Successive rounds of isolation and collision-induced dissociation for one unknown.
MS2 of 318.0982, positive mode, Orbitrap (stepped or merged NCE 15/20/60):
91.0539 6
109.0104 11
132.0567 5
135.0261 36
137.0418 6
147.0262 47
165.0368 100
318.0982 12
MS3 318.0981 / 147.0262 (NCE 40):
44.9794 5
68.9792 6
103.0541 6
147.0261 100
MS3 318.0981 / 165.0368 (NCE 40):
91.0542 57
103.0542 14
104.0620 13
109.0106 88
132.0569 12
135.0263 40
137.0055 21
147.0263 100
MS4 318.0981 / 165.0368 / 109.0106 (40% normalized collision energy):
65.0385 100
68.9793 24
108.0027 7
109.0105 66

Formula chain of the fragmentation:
C17H20NOS2+, minus C8H13NOS gives C9H7S+
C17H20NOS2+, minus C8H11NS gives C9H9OS+, minus C3H4O gives C6H5S+
Adduct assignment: [M+H]+. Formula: C17H19NOS2. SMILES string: CCSc1ccccc1C(=O)NCC1(c2ccsc2)CC1.
